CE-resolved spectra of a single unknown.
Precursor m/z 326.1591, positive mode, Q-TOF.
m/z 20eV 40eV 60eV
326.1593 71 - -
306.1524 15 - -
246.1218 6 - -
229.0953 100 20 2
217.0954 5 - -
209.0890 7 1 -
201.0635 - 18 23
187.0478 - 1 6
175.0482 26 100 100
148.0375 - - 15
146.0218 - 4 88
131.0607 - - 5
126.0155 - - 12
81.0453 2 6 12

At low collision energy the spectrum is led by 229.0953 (C11H12F3N2+); at high energy, 175.0482 (C7H6F3N2+) takes over.
Determine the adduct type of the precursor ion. [M+H]+
Which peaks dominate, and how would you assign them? 306.1524 C15H18F2N5+, 229.0953 C11H12F3N2+, 201.0635 C9H8F3N2+, 175.0482 C7H6F3N2+, 148.0375 C6H5F3N+, 146.0218 C6H3F3N+, 126.0155 C6H2F2N+, 81.0453 C4H5N2+
Anyone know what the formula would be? C15H18F3N5
Structure, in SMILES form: n1cc(C(F)(F)F)ccc1N1CCC(NCc2cc[nH]n2)CC1
